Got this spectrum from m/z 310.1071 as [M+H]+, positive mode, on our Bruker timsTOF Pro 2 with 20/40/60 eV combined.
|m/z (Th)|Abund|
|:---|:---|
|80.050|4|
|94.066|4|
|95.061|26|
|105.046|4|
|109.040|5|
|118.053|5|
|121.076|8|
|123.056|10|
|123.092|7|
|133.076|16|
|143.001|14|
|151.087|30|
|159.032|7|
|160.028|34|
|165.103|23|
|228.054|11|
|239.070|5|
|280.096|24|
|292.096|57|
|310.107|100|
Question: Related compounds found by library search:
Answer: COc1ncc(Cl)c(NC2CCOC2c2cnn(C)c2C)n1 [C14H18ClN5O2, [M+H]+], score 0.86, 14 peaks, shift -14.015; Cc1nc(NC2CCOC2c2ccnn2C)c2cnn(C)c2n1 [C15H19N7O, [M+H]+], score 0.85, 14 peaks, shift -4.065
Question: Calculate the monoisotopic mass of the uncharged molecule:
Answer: 309.0993
Question: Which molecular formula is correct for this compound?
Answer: C13H16ClN5O2
Question: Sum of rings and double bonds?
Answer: 8
Question: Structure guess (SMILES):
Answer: COc1ncc(Cl)c(NC2CCOC2c2ccnn2C)n1
Question: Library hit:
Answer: 5-chloro-2-methoxy-N-[(2S,3S)-2-(1-methyl-1H-pyrazol-5-yl)oxolan-3-yl]pyrimidin-4-amine
